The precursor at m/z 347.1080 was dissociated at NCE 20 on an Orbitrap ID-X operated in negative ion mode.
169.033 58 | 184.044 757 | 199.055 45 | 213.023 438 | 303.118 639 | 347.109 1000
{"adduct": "[M-H]-", "neutral_mass": "348.1144", "candidate_formulas": "C9H22ClFN6O3S (+1.8 ppm), C11H19F3N2O7 (+2.4 ppm), C17H20N2O4S (+2.6 ppm), C20H17ClN4 (+3.2 ppm); 47 CHNOPSFCl formulas within 5 ppm", "formula": "C17H20N2O4S", "fragments": "303.118 C16H19N2O2S-; 213.023 C9H9O4S-; 199.055 C8H11N2O2S-; 184.044 C8H10NO2S-; 169.033 C8H9O2S-", "smiles": "CCc1cccnc1CNS(=O)(=O)c1cc(C(=O)O)cc(C)c1C", "name": "3-{[(3-ethylpyridin-2-yl)methyl]sulfamoyl}-4,5-dimethylbenzoic acid"}
